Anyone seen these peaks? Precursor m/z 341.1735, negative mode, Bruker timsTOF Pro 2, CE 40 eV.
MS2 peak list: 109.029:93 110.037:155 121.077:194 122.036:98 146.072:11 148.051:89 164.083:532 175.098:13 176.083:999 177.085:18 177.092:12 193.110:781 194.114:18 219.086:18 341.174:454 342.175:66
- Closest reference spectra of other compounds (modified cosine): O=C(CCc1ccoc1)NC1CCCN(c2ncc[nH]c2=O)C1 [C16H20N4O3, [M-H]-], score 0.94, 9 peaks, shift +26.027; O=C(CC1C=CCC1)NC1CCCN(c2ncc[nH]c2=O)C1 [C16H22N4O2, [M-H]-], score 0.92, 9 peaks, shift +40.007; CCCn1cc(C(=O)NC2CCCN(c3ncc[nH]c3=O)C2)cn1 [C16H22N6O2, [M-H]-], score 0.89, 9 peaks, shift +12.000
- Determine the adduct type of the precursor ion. [M-H]-
- Formula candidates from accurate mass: C14H31O7P (+0.1 ppm), C19H25F3O2 (+0.3 ppm), C15H31ClO6 (-0.4 ppm), C17H22N6O2 (+1.0 ppm), C17H30N2OS2 (+2.4 ppm); 44 CHNOPSFCl formulas within 10 ppm
- Formula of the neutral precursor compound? C17H22N6O2
- Note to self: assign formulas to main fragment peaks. 193.110 C9H13N4O-; 176.083 C9H10N3O-; 164.083 C8H10N3O-
- Calc. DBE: 10
- Inferred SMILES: O=C(NC1CCCN(c2ncc[nH]c2=O)C1)c1[nH]nc2c1CCCC2
